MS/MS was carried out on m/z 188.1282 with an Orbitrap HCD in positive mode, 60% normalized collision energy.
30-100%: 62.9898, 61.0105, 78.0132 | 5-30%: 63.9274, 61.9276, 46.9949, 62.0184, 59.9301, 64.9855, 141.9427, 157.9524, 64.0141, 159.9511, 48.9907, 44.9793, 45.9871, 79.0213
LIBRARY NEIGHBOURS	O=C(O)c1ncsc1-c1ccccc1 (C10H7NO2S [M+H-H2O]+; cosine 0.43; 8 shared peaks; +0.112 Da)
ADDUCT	[M+H-H2O]+
NEUTRAL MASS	205.1314
CANDIDATE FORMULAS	C9H19NO4 (+0.4 ppm)
FORMULA	C9H19NO4
SMILES	CC(C)(CO)C(O)C(=O)NCCCO
